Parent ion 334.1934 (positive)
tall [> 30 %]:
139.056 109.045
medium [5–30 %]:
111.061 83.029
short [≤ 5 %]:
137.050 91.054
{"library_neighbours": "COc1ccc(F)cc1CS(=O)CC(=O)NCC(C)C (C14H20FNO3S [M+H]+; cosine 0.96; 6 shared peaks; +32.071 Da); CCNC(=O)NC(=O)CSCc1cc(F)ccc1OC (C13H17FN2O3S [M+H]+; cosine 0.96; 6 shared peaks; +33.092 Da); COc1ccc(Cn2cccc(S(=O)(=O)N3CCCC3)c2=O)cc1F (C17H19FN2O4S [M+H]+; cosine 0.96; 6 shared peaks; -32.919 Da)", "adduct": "[M+H]+", "formula": "C18H24FN3O2", "fragments": "139.056 C8H8FO+, 111.061 C7H8F+, 109.045 C7H6F+, 83.029 C5H4F+", "smiles": "COc1ccc(F)cc1CN1CCC(c2ccnn2CCO)CC1", "instrument": "Bruker timsTOF Pro 2", "collision_energy": "40 eV", "ccs": "182.0"}
